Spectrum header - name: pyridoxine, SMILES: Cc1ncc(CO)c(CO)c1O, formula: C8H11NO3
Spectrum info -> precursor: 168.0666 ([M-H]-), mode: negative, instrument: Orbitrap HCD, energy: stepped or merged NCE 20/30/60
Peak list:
92.0499/2 C6H6N-,107.0370/6 C6H5NO-,108.0448/20 C6H6NO-,110.0605/3 C6H8NO-,121.0526/13 C7H7NO-,
122.0605/61 C7H8NO-,135.0318/4 C7H5NO2-,138.0553/22 C7H8NO2-,150.0551/100 C8H8NO2-,166.0500/26,
168.0656/28 C8H10NO3-
